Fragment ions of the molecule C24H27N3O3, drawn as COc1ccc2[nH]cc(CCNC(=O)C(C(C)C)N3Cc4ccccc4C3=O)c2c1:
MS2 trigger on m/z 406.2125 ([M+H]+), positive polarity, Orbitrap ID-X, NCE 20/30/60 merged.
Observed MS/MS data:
Product m/z, abundance
216.1020, 46
188.1071, 100
146.0599, 13
134.0598, 27
55.0540, 5
